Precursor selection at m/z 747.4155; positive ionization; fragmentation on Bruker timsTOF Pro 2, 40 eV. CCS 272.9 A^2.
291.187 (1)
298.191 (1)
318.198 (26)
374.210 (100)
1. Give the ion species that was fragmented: [2M+H]+
2. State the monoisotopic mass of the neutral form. 373.2026
3. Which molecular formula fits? C18H24FN7O
